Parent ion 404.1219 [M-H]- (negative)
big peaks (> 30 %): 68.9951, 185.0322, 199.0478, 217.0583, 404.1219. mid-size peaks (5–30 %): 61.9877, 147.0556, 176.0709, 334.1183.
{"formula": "C20H18F3N3O3", "fragments": "334.1183 C17H15F3N3O-; 176.0709 C10H10NO2-; 68.9951 CF3-", "groups": "amide, benzene ring, imidazole, trifluoromethyl", "smiles": "O=C(Cn1c(C(F)(F)F)nc2ccccc21)NCc1ccc2c(c1)OCCCO2", "name": "N-[(3,4-DIHYDRO-2H-1,5-BENZODIOXEPIN-7-YL)METHYL]-2-[2-(TRIFLUOROMETHYL)-1H-1,3-BENZODIAZOL-1-YL]ACETAMIDE", "instrument": "Orbitrap ID-X", "collision_energy": "NCE 20"}
